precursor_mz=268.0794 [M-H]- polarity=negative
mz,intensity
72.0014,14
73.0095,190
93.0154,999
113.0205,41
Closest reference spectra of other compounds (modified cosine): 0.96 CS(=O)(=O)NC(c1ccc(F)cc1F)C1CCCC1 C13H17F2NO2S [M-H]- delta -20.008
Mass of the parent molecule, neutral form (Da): 269.0863
Determine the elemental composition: C13H13F2NO3
Ion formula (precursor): C13H12F2NO3-
Deduced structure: CC1C(C(=O)O)CCN1C(=O)c1c(F)cccc1F
Which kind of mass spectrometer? Bruker timsTOF Pro 2
Which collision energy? 60 eV
Collision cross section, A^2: 162.3
